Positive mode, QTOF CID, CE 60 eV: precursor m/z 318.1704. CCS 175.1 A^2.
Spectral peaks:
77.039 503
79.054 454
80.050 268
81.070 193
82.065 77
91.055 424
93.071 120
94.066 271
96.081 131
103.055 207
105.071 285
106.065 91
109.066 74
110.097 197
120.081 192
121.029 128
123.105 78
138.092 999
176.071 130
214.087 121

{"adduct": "[M+H]+", "formula": "C18H23NO4", "smiles": "COC1C2CC3CN(CCOc4cccc(C(=O)O)c4)C1C3C2"}
